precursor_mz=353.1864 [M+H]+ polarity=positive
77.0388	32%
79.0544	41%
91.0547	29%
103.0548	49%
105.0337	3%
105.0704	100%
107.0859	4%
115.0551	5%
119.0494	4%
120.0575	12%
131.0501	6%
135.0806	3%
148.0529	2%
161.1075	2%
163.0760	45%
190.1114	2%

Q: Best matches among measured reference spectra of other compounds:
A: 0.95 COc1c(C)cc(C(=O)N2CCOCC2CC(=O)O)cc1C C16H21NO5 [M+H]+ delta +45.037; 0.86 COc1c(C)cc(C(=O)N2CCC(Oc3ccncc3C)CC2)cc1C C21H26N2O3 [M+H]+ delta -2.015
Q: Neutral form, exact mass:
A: 352.1787
Q: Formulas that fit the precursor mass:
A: C21H24N2O3 (+1.2 ppm), C16H33ClN2S2 (+5.0 ppm), C11H22F6N6 (-5.4 ppm), C14H21FN8O2 (+5.6 ppm), C14H29FN4OS2 (+6.9 ppm); 48 CHNOPSFCl formulas within 10 ppm
Q: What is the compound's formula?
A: C21H24N2O3
Q: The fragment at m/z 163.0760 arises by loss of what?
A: C11H14N2O
Q: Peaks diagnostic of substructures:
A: 105.0337 = benzoyl, 91.0547 = benzyl/tropylium, 77.0388 = phenyl
Q: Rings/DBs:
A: 11
Q: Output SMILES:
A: COc1c(C)cc(C(=O)N2CCNC(=O)CC2c2ccccc2)cc1C
Q: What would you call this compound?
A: 1-(4-methoxy-3,5-dimethylbenzoyl)-7-phenyl-1,4-diazepan-5-one
Q: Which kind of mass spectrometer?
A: Bruker timsTOF Pro 2
Q: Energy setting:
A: 60 eV
Q: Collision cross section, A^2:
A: 185.1
